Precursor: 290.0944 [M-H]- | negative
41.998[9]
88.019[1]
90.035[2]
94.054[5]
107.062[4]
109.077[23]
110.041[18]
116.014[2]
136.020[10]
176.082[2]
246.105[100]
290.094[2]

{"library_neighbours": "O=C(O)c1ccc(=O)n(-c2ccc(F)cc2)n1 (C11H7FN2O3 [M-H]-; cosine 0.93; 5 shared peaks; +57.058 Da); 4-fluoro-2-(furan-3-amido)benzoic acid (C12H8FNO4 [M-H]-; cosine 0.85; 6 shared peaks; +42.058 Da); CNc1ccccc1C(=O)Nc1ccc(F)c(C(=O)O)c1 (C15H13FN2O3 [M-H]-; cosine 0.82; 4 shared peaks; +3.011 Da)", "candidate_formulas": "C14H14FN3O3 (-0.8 ppm), C16H18ClNO2 (-3.2 ppm), C7H20ClFN5O2P (-3.6 ppm), C9H17F4N3OS (-4.0 ppm), C11H15F2N3O4 (-4.8 ppm); 17 CHNOPSFCl formulas within 5 ppm", "formula": "C14H14FN3O3", "fragments": "246.105 C13H13FN3O-; 136.020 C7H3FNO-; 110.041 C6H5FN-; 109.077 C6H9N2-; 107.062 C6H7N2-; 94.054 C5H6N2-; 41.998 CNO-", "neutral_losses": "CO2 (carbon dioxide) to 246.105", "diagnostic_ions": "41.998 = cyanate", "name": "2-fluoro-5-(1,3,5-trimethyl-1H-pyrazole-4-amido)benzoic acid", "smiles": "Cc1nn(C)c(C)c1C(=O)Nc1ccc(F)c(C(=O)O)c1", "instrument": "Orbitrap ID-X, MSn scans merged into one pseudo-MS2", "collision_energy": "merged NCE 15/20/40/60"}
